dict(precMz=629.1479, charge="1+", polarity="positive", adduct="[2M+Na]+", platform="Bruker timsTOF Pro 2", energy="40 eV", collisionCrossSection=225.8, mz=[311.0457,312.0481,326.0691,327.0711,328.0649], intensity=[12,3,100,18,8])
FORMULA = C13H13N5O2S
